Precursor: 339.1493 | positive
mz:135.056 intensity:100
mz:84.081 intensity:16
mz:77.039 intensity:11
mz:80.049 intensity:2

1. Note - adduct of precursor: [M+H]+
2. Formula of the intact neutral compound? C15H22N4O3S
3. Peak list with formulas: 135.056 C7H7N2O+, 84.081 C5H10N+, 77.039 C6H5+
4. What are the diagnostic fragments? 84.081 = tetrahydropyridinium (piperidine type)
5. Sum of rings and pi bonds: 7
6. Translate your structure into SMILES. S1(=O)(=O)CCCN1C1CCCN(C(=O)c2n[nH]c3c2CCC3)C1
7. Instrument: Bruker timsTOF Pro 2
8. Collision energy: 60 eV
9. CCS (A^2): 174.1
